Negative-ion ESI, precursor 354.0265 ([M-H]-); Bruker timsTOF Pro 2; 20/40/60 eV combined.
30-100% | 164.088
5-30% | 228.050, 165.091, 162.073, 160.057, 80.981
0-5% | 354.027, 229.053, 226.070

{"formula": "C15H14FNO4S2", "smiles": "C1CCN(S(=O)(=O)c2cc(C(=O)O)cs2)c2c(F)cc(C)cc21"}
